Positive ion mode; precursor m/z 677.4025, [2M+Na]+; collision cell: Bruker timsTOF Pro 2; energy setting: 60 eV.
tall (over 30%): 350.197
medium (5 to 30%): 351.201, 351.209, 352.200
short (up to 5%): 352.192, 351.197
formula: C18H25N5O
smiles: CCn1cc(C2CCN(C(=O)c3cc(N(C)C)ccn3)CC2)cn1
